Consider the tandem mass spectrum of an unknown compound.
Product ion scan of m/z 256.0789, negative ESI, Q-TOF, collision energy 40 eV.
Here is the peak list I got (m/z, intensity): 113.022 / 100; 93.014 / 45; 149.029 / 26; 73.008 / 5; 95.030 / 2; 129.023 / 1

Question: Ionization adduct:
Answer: [M-H]-
Question: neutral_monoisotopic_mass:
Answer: 257.0863
Question: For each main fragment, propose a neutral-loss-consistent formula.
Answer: 149.029 C8H4FNO-, 113.022 C6H3F2-, 93.014 C6H2F-, 73.008 C6H-
Question: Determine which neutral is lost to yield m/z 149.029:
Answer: C4H8FO2
Question: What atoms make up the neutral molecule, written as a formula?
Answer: C12H13F2NO3
Question: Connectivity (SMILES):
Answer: CCCN(CC(=O)O)C(=O)c1cccc(F)c1F
